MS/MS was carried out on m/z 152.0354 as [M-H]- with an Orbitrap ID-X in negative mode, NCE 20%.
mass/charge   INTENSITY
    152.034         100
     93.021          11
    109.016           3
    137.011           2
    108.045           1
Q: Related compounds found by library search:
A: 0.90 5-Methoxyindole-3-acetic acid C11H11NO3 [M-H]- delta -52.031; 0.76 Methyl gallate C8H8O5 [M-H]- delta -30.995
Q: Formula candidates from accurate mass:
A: C7H7NO3 (+0.5 ppm), C5H9F2NS (+2.0 ppm)
Q: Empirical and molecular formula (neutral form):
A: C7H7NO3
Q: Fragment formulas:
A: 93.021 C5H3NO-
Q: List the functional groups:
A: ester, methoxy, pyridine
Q: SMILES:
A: COC(=O)c1ccc(O)cn1
